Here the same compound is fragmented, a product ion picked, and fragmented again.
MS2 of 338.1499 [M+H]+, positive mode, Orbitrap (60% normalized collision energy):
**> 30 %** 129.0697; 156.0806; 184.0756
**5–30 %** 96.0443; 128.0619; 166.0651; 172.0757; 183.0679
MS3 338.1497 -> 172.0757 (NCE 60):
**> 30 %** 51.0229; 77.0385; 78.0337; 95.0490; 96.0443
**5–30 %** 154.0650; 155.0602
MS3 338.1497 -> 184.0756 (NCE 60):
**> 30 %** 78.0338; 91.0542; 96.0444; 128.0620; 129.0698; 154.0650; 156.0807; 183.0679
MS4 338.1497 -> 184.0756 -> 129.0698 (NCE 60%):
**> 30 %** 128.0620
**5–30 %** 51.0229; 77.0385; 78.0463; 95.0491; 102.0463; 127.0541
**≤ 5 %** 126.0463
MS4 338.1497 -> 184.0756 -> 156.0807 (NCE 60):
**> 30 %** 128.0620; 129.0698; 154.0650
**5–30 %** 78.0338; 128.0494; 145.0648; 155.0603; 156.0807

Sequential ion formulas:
C19H20N3O3+ -(C8H10N2O2)-> C11H10NO+
C19H20N3O3+ -(C7H10N2O2)-> C12H10NO+ -(C2HNO)-> C10H9+
C19H20N3O3+ -(C7H10N2O2)-> C12H10NO+ -(CO)-> C11H10N+
1. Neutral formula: C19H19N3O3
2. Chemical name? 2-(3,5-DIMETHYL-1,2-OXAZOL-4-YL)-N-[(2-PHENOXYPYRIDIN-3-YL)METHYL]ACETAMIDE
3. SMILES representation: Cc1noc(C)c1CC(=O)NCc1cccnc1Oc1ccccc1
